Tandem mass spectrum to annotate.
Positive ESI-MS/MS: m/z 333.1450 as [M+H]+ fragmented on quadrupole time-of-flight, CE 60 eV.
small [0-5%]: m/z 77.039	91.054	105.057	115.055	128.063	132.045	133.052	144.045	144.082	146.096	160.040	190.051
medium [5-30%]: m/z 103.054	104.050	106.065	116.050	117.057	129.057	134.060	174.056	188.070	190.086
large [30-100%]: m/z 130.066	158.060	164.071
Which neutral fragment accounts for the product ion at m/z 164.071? C8H11NO3
What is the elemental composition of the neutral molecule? C17H20N2O5
What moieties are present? ester; lactam; methoxy; carbamate; benzene ring
Can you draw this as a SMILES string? COC(=O)c1ccc2c(c1)CCC(NC(=O)OCC1CC1)C(=O)N2
